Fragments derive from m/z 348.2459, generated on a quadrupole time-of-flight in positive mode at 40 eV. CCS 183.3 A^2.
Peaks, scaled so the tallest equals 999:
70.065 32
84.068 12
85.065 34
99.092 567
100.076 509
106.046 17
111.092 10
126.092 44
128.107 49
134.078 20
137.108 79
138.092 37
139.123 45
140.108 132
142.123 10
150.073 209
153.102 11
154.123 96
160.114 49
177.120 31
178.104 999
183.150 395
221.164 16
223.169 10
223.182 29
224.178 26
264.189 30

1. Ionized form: [M+H]+
2. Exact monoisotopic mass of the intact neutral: 347.2384
3. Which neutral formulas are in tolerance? C17H31F2N3O2 (+0.5 ppm), C23H29N3 (+7.1 ppm), C15H30F5N3 (+7.6 ppm), C13H27F2N9 (+8.3 ppm); 16 CHNOPSFCl formulas within 10 ppm
4. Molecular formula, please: C17H31F2N3O2
5. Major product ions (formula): 183.150 C10H19N2O+; 178.104 C8H14F2NO+; 150.073 C6H10F2NO+; 100.076 C5H10NO+; 99.092 C5H11N2+
6. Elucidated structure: CC(C)CC(=O)N1CCN(CCC(C(F)F)N2CCOCC2)CC1
